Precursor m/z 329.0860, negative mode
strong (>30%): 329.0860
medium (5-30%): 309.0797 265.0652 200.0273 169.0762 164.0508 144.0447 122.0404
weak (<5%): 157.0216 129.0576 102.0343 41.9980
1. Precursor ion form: [M-H]-
2. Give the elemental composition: C18H16ClFN2O
3. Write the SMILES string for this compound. O=C(CCc1ccc2[nH]ccc2c1)NCc1ccc(F)c(Cl)c1
4. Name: N-[(3-CHLORO-4-FLUOROPHENYL)METHYL]-3-(1H-INDOL-5-YL)PROPANAMIDE
5. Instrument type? Orbitrap ID-X
6. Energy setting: NCE 20/45/60 merged
